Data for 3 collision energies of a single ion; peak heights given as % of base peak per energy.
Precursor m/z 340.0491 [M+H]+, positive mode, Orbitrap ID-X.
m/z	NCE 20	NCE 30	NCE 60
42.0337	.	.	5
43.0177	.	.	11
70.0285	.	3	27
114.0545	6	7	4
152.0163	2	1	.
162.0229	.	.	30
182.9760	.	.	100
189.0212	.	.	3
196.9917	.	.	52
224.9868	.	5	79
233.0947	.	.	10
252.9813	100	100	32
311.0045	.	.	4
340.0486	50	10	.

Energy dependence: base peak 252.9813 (C12H7Cl2O2+) at low CE -> 182.9760 (C9H5Cl2+) at high CE.
1. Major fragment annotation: 252.9813 C12H7Cl2O2+; 224.9868 C11H7Cl2O+; 196.9917 C10H7Cl2+; 182.9760 C9H5Cl2+; 162.0229 C10H7Cl+; 70.0285 C3H4NO+; 43.0177 C2H3O+
2. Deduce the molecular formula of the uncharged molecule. C16H15Cl2NO3
3. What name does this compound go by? (5-(2,4-dichlorophenyl)-2-methylfuran-3-yl)(morpholino)methanone
4. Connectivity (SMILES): Cc1oc(-c2ccc(Cl)cc2Cl)cc1C(=O)N1CCOCC1
